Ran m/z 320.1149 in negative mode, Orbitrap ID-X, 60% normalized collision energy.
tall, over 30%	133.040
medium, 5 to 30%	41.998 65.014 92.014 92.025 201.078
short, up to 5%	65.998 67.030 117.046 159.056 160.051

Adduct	[M-H]-
Formula	C17H15N5O2
Smiles	NC(=O)c1ccccc1Nc1ccnc(Nc2cccc(O)c2)n1
